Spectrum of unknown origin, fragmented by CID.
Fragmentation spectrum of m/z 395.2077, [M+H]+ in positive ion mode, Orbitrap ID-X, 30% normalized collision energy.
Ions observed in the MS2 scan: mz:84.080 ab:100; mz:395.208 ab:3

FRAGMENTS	84.080 C5H10N+
FORMULA	C22H26N4O3
SMILES	CN1CCCC1C(=O)N1CCN(C(=O)c2ccc(Oc3ccccc3)cn2)CC1
NAME	1-(1-methylpyrrolidine-2-carbonyl)-4-(5-phenoxypyridine-2-carbonyl)piperazine
